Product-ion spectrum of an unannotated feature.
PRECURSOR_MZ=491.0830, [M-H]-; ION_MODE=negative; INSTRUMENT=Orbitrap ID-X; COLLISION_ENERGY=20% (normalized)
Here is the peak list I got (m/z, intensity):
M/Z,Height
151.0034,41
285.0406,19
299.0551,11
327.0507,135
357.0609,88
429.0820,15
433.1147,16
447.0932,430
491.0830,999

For [M-H]- the neutral molecule weighs 491.0830 + 1.0073 = 492.0903.
Candidate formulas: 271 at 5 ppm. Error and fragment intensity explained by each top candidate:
C16H13FN10O8 +0.2 ppm, 98%
C22H20O13 -0.2 ppm, 98%
C18H25ClN4O6S2 -0.3 ppm, 98%
Parsimony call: C22H20O13 (-0.2 ppm, RDBE 13) beats C16H13FN10O8, which covers the fragments equally but needs more heteroatom kinds.
Going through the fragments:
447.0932 C21H19O11-, loss of carbon dioxide (CO2)
357.0609 C18H13O8-, loss of C4H6O5
327.0507 C17H11O7-, loss of C5H8O6
151.0034 C7H3O4-, loss of C15H16O9
Identified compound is Carminic acid; C22H20O13; Cc1c(C(=O)O)c(O)cc2c1C(=O)c1c(O)c(C3OC(CO)C(O)C(O)C3O)c(O)c(O)c1C2=O
